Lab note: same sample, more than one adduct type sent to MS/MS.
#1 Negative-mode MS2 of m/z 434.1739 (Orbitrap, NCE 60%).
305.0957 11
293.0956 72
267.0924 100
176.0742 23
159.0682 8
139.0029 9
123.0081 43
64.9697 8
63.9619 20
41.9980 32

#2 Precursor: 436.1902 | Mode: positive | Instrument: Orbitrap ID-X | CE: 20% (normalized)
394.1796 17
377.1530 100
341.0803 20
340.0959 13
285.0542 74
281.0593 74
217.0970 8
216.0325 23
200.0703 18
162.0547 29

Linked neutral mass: 435.1812 from 434.1739 as [M-H]-, 435.1829 from 436.1902 as [M+H]+
1. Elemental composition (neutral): C21H29N3O5S
2. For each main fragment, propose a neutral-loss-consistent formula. from the [M+H]+ precursor, 394.1796 C19H28N3O4S+; 377.1530 C19H25N2O4S+; 340.0959 C14H18N3O5S+; 281.0593 C12H13N2O4S+; 200.0703 C12H10NO2+
3. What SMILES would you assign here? CCc1noc(NC(C)=O)c1-c1ccc(OC)c(S(=O)(=O)NC2CCCCCC2)c1
4. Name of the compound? N-{4-[3-(CYCLOHEPTYLSULFAMOYL)-4-METHOXYPHENYL]-3-ETHYL-1,2-OXAZOL-5-YL}ACETAMIDE
